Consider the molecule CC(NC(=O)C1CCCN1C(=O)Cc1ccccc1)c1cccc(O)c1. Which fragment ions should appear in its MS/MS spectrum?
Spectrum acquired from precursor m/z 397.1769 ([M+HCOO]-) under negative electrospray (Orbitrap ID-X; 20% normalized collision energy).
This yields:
44.9979:30 233.1293:53[C13H17N2O2-] 351.1713:100[C21H23N2O3-]
